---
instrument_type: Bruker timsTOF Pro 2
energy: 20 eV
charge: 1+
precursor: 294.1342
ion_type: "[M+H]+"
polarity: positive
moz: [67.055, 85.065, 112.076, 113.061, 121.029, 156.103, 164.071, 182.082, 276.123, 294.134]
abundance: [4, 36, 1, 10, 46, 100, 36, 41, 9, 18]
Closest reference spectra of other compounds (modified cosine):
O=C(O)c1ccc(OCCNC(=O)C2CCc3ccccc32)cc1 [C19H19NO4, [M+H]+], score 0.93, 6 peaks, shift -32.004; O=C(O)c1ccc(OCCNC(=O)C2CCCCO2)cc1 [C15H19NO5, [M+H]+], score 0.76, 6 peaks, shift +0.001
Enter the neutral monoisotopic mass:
293.1263
Formula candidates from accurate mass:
C11H15F4N5 (+1.9 ppm), C15H19NO5 (+2.0 ppm), C13H16FN5O2 (-6.4 ppm), C16H20FNOS (+6.7 ppm); 22 CHNOPSFCl formulas within 10 ppm
Neutral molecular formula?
C15H19NO5
Identify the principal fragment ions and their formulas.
182.082 C9H12NO3+; 156.103 C8H14NO2+; 121.029 C7H5O2+
Compute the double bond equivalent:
7
Which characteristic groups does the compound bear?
carboxylic acid, amide, benzene ring
Compound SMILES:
O=C(O)c1ccc(OCCNC(=O)C2CCOCC2)cc1
